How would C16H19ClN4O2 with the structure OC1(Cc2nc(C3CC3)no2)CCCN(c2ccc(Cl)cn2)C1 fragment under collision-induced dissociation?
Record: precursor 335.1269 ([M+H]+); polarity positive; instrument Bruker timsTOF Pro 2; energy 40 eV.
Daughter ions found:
207.069=1.00 C11H12ClN2+,222.080=0.36
141.022=0.33 C6H6ClN2+,205.053=0.12 C11H10ClN2+
181.053=0.10 C9H10ClN2+,167.038=0.07 C8H8ClN2+
194.051=0.07,233.049=0.06
195.065=0.06,129.022=0.06 C5H6ClN2+
179.037=0.05 C9H8ClN2+,193.052=0.05 C10H10ClN2+
111.996=0.05 C5H3ClN+
